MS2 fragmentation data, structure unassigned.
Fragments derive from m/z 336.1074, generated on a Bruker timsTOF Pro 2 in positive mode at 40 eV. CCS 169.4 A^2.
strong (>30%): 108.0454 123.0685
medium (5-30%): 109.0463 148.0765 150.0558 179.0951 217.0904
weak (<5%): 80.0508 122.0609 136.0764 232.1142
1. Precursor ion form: [M+H]+
2. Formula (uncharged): C17H18FNO3S
3. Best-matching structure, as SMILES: COc1ccccc1NC(=O)C(C)S(=O)Cc1cccc(F)c1
